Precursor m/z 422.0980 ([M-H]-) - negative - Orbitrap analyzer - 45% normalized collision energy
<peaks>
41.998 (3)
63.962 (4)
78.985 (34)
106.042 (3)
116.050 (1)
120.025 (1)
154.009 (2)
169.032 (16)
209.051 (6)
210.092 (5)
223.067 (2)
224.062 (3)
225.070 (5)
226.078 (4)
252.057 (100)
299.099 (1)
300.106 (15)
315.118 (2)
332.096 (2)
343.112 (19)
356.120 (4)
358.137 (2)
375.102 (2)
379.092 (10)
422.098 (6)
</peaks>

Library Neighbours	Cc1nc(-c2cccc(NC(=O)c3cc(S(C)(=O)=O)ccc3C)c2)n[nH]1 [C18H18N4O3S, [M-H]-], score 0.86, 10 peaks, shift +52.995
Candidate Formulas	C22H18FN3O3S (0.0 ppm), C15H18N7O6P (-0.8 ppm), C14H26Cl2F2N3O3P (-1.0 ppm), C14H22F4NO7P (-4.1 ppm), C19H17ClF3N5O (-5.0 ppm); 109 CHNOPSFCl formulas within 5 ppm
Formula	C22H18FN3O3S
Fragments	343.112 C21H14FN3O-; 226.078 C13H9FN3-; 209.051 C13H6FN2-; 169.032 C8H9O2S-; 78.985 CH3O2S-
Groups	amide, sulfone, benzene ring, imidazole, aryl fluoride
Smiles	Cc1ccc(S(C)(=O)=O)cc1C(=O)Nc1ccc(-c2nc3c(F)cccc3[nH]2)cc1
